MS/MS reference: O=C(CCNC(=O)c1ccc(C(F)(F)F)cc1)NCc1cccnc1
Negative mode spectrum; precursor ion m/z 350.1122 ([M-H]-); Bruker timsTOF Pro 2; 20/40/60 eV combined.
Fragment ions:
78.035 [7], 106.067 [12], 145.026 [3], 149.073 [7], 161.072 [24], 188.033 [90], 204.078 [2], 350.113 [100]
CCS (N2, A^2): 178.7
